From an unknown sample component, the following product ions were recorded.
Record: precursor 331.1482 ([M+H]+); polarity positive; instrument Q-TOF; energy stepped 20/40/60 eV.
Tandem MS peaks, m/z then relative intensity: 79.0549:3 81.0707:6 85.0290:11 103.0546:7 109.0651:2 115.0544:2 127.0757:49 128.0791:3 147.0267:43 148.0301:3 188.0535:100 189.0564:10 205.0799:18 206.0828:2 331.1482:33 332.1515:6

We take [M+H]+, so the intact neutral weighs 331.1482 - 1.0073 = 330.1409 Da.
Mass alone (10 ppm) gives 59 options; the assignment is C18H22N2O2S, error +2.2 ppm, RDBE 9.
Main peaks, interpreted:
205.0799 C11H13N2S+, loss of C7H10O2
188.0535 C11H10NS+, loss of C7H13NO2
127.0757 C7H11O2+, loss of C11H12N2S
85.0290 C4H5O2+, loss of C14H18N2S
81.0707 C6H9+, loss of C12H14N2O2S
Q: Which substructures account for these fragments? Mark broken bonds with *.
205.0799 *NCc1cccc(-c2csc(C)n2)c1
188.0535 *Cc1cccc(-c2csc(C)n2)c1
127.0757 *C(=O)CCC1CCCO1
Everything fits N-{[3-(2-methyl-1,3-thiazol-4-yl)phenyl]methyl}-3-(oxolan-2-yl)propanamide, C18H22N2O2S, SMILES Cc1nc(-c2cccc(CNC(=O)CCC3CCCO3)c2)cs1.
